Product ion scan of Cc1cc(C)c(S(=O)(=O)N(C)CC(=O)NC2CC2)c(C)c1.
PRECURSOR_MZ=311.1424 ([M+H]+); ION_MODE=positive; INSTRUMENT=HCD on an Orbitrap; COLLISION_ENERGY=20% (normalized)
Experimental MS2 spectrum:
| m/z | rel. int. | ion |
|---|---|---|
| 226.0900 | 354 | C11H16NO2S+ |
| 191.0486 | 376 | C6H11N2O3S+ |
| 183.0476 | 404 | C9H11O2S+ |
| 147.0916 | 218 |  |
| 137.0961 | 212 |  |
| 119.0856 | 75 | C9H11+ |
| 84.0806 | 115 |  |
| 44.0495 | 999 | C2H6N+ |
